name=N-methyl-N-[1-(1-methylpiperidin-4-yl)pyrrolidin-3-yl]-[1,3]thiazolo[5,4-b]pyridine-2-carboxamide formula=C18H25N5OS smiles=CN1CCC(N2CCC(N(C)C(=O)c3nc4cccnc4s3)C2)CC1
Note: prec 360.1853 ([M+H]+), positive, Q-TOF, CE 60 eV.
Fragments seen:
98.097 100 C6H12N+
96.081 12 C6H10N+
83.074 3 C5H9N+
82.065 3 C5H8N+
70.066 14 C4H8N+
